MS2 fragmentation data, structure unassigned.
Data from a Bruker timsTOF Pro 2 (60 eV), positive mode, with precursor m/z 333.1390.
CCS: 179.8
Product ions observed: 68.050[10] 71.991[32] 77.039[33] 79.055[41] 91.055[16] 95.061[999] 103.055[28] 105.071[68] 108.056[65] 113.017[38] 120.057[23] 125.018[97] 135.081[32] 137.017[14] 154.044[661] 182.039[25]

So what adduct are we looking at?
[M+H]+
Molecular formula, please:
C16H20N4O2S
Moieties:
amide; methoxy; aniline nitrogen; thioether; benzene ring; pyrimidine
Compound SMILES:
COc1ccccc1CCNC(=O)CSc1nc(C)cc(N)n1
